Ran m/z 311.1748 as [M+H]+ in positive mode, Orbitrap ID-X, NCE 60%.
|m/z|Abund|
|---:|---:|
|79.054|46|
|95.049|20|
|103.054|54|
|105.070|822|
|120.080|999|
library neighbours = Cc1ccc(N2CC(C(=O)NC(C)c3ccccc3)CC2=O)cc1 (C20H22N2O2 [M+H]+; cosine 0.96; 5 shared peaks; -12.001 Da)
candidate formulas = C19H22N2O2 (-1.9 ppm), C11H24ClFN6O (-2.9 ppm), C12H22N8S (-4.2 ppm); 12 CHNOPSFCl formulas within 5 ppm
formula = C19H22N2O2
